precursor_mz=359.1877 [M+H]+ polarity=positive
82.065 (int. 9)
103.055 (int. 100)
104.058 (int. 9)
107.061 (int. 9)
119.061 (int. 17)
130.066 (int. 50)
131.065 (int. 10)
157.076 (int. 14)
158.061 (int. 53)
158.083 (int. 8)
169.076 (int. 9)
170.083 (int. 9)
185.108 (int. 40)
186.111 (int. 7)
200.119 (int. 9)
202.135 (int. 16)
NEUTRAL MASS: 358.1794
CANDIDATE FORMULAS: C9H21F3N10O2 (+0.9 ppm), C21H27ClN2O (-2.1 ppm), C22H22N4O (+3.0 ppm), C12H20F2N10O (+4.1 ppm), C11H28ClFN8S (-7.2 ppm); 58 CHNOPSFCl formulas within 10 ppm
FORMULA: C22H22N4O
PRECURSOR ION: C22H23N4O+
FRAGMENTS: 202.135 C12H16N3+, 185.108 C12H13N2+, 158.061 C10H8NO+, 130.066 C9H8N+, 119.061 C7H7N2+
SMILES: Cc1ccc2cc(C(=O)N3CCC(c4nc5ccccc5[nH]4)CC3)[nH]c2c1
INSTRUMENT: Bruker timsTOF Pro 2
COLLISION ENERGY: 60 eV
CCS: 191.0
